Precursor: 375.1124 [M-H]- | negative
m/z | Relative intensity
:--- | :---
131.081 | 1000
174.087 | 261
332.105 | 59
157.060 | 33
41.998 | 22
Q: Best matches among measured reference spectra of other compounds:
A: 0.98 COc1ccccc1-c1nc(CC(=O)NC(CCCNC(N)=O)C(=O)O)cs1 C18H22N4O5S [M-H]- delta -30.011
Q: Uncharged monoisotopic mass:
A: 376.1205
Q: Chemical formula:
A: C17H20N4O4S
Q: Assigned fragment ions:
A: 332.105 C16H18N3O3S-; 174.087 C6H12N3O3-; 157.060 C6H9N2O3-; 131.081 C5H11N2O2-
Q: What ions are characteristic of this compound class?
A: 41.998 = cyanate
Q: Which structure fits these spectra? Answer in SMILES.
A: NC(=O)NCCCC(NC(=O)Cc1csc(-c2ccccc2)n1)C(=O)O
Q: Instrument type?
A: Orbitrap ID-X
Q: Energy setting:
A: NCE 30%
